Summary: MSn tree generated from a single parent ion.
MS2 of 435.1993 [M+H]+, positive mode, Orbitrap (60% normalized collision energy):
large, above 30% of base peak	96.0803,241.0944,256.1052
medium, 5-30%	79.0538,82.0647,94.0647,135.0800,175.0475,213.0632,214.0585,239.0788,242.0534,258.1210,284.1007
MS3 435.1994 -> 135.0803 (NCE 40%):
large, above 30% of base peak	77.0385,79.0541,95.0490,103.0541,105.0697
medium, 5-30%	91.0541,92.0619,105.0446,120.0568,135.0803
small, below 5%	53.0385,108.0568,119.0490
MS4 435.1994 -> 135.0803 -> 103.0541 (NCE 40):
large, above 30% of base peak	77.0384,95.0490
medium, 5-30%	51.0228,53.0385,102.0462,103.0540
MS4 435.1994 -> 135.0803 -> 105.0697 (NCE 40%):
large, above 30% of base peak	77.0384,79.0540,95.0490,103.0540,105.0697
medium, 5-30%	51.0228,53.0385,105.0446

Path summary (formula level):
C22H26F3N4O2+ -(C13H15F3N4O)-> C9H11O+ -(CH4O)-> C8H7+
C22H26F3N4O2+ -(C13H15F3N4O)-> C9H11O+ -(CH2O)-> C8H9+
{"formula": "C22H25F3N4O2", "smiles": "COc1ccc(CCNC(=O)N2CCC3CN(c4ccc(C(F)(F)F)cn4)CC32)cc1"}
